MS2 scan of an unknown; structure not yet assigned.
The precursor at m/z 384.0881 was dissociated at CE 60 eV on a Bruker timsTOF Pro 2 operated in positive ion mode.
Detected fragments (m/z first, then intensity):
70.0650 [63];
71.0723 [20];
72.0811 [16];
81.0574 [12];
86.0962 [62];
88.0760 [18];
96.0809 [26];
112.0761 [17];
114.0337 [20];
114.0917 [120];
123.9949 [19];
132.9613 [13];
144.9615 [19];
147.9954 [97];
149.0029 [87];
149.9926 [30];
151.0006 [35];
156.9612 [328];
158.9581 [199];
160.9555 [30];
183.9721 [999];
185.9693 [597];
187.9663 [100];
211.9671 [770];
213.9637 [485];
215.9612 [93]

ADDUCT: [M+H]+
PRECURSOR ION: C17H20Cl2N3O3+
FORMULA: C17H19Cl2N3O3
SMILES: n1oc(C)c(C(=O)NCC2CN(C)CCO2)c1-c1c(Cl)cccc1Cl
